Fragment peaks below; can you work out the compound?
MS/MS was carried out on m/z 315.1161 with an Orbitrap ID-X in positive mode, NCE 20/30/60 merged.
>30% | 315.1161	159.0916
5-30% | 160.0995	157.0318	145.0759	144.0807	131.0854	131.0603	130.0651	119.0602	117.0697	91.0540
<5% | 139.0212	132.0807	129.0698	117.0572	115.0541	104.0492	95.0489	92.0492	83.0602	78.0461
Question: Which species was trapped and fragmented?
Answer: [M+H]+
Question: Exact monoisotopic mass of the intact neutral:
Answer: 314.1089
Question: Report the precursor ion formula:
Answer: C17H19N2O2S+
Question: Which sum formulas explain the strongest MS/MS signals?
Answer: 160.0995 C10H12N2+, 159.0916 C10H11N2+, 145.0759 C9H9N2+, 144.0807 C10H10N+, 131.0603 C8H7N2+, 130.0651 C9H8N+, 119.0602 C7H7N2+, 91.0540 C7H7+
Question: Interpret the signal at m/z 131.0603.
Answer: C8H7N2+
Question: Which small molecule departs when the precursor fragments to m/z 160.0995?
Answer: C7H7O2S
Question: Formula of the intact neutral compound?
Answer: C17H18N2O2S
Question: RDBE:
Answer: 10
Question: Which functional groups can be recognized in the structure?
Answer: sulfonamide, benzene ring
Question: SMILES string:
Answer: Cc1ccc(S(=O)(=O)NN=C(c2ccccc2)C2CC2)cc1
